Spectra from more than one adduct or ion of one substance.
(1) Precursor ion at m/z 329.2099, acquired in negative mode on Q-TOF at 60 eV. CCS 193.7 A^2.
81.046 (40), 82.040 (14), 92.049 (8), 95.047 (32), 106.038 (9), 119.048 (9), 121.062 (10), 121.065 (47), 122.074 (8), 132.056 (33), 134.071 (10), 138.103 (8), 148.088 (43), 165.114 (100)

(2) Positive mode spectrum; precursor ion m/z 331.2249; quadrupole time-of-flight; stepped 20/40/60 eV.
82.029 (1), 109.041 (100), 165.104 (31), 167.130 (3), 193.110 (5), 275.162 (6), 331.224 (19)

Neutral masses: 330.2172 from 329.2099 as [M-H]-; 330.2176 from 331.2249 as [M+H]+.
1. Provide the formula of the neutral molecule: C17H26N6O
2. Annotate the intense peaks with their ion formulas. from the [M-H]- precursor, 148.088 C8H10N3-; 122.074 C6H8N3-; 81.046 C4H5N2-
3. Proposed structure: C1CCC(c2n[nH]c(C)n2)N(C(=O)c2cnn(C(C)(C)C)c2C)C1
